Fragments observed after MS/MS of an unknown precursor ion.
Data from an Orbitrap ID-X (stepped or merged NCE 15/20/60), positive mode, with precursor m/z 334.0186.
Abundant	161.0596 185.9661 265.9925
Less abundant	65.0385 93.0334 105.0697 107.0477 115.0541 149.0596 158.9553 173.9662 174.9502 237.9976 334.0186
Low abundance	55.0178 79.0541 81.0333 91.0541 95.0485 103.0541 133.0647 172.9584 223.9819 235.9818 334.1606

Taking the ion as [M+H]+, the neutral mass is 334.0186 - 1.0073 = 333.0113 Da.
The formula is C14H12BrN3O2 (+0.1 ppm, RDBE 10).
Product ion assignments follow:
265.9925 C10H9BrN3O+, loss of C4H4O
237.9976 C9H9BrN3+, loss of C5H4O2
185.9661 C5H5BrN3+, loss of C9H8O2
173.9662 C4H5BrN3+, loss of C10H8O2
161.0596 C10H9O2+, loss of C4H4BrN3
107.0477 C5H5N3+, loss of C9H8BrO2
105.0697 C8H9+, loss of C6H4BrN3O2
Assign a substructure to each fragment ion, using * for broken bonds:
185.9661 *CNc1ncc(Br)cn1
173.9662 *Nc1ncc(Br)cn1
161.0596 *CC(c1ccco1)c1ccco1
107.0477 *CNc1ncc(*)cn1
All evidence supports C14H12BrN3O2 with the connectivity Brc1cnc(NCC(c2ccco2)c2ccco2)nc1.
